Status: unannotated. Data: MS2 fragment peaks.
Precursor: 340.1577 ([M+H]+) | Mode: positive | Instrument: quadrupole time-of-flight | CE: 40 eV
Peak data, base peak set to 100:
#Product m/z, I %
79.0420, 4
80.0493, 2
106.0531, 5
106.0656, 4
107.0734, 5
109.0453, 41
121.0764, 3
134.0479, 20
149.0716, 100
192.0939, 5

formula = C18H18FN5O
groups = urea; benzene ring; pyridine; pyrazole; aryl fluoride
smiles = CC(NC(=O)Nc1ccnn1Cc1ccccc1F)c1ccncc1
name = 3-{1-[(2-fluorophenyl)methyl]-1H-pyrazol-5-yl}-1-[1-(pyridin-4-yl)ethyl]urea
